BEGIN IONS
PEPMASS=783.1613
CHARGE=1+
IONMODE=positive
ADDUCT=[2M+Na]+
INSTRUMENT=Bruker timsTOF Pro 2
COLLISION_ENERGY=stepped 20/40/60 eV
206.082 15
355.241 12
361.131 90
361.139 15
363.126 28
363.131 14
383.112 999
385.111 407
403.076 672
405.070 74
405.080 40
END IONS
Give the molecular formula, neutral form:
C17H20N2O4S2
Product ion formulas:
403.076 C17H20N2NaO4S2+
Tentative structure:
O=S(=O)(NC1CCN(S(=O)(=O)c2ccccc2)CC1)c1ccccc1
